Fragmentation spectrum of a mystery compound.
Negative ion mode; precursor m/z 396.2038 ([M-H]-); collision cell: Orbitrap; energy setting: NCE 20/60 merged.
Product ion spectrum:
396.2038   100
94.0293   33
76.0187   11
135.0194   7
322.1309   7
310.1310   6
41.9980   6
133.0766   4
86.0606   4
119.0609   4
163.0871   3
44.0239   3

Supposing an [M-H]- ion, M works out to 396.2038 + 1.0073 = 397.2111 Da.
Entry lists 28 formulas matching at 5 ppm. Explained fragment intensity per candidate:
C21H27N5O3 -0.8 ppm, 97%
C16H28ClN9O +1.4 ppm, 97%
C15H28N9O2P +1.8 ppm, 97%
C18H28FN5O4 -3.7 ppm, 97%
Equal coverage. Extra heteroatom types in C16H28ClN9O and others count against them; C21H27N5O3 stands (-0.8 ppm, RDBE 11).
Fragment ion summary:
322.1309 C17H16N5O2-, loss of C4H10O
310.1310 C16H16N5O2-, loss of C5H10O
133.0766 C8H9N2-, loss of C13H17N3O3
119.0609 C7H7N2-, loss of C14H19N3O3
86.0606 C4H8NO-, loss of C17H18N4O2
76.0187 C5H2N-, loss of C16H24N4O3
41.9980 CNO-, loss of C20H26N4O2; cyanate
Parts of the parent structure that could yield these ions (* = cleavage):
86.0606 *N1CCOCC1
The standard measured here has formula C21H27N5O3 and structure CC1CN(c2ccc(NC(=O)c3ccc(N4CCOCC4)nc3)cn2)CC(C)O1.
